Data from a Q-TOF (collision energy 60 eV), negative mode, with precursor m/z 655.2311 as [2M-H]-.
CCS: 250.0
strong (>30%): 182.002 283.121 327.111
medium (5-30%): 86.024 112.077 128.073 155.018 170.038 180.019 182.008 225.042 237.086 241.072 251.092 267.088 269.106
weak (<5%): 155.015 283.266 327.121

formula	C15H21ClN2O4
rdbe	6
smiles	O=C(O)CN(CC(=O)Nc1cc(C)c(Cl)cc1OC)C(C)C
